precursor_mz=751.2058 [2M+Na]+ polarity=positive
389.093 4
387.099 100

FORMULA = C17H20N2O5S
INSTRUMENT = Bruker timsTOF Pro 2
COLLISION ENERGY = 60 eV
CCS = 266.4
